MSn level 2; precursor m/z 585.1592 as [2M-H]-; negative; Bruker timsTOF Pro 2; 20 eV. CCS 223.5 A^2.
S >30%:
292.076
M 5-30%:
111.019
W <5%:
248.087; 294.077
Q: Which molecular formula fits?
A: C13H15N3O3S
Q: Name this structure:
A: 1-{2-[(5-ethylthiophen-2-yl)formamido]ethyl}-1H-imidazole-4-carboxylic acid
Q: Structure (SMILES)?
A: CCc1ccc(C(=O)NCCn2cnc(C(=O)O)c2)s1
